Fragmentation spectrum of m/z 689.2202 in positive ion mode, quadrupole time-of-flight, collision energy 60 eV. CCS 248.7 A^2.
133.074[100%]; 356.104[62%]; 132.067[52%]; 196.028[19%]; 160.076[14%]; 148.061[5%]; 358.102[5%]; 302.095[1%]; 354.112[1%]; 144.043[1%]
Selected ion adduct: [2M+Na]+. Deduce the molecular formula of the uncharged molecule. C16H19N3O3S. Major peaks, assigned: 356.104 C16H19N3NaO3S+; 160.076 C10H10NO+; 133.074 C6H10N2Na+. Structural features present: aniline nitrogen; sulfonamide; benzene ring; imidazole; alkyne. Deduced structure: C#CCOc1ccc(N(C)S(=O)(=O)c2cn(C(C)C)cn2)cc1.
